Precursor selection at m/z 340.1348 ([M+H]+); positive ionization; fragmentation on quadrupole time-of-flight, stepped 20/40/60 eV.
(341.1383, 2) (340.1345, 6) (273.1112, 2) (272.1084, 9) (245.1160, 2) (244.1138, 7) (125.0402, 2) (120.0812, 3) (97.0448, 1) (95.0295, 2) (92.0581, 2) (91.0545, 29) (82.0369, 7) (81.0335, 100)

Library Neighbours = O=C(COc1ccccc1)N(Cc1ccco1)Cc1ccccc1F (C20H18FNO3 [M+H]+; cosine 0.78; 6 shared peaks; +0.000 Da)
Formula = C20H18FNO3
Precursor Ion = C20H19FNO3+
Fragments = 272.1084 C16H15FNO2+, 244.1138 C15H15FNO+, 91.0545 C7H7+, 81.0335 C5H5O+
Diagnostic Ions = 91.0545 = benzyl/tropylium
Groups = amide; benzene ring; furan; aryl fluoride
Smiles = O=C(COc1ccc(F)cc1)N(Cc1ccccc1)Cc1ccco1
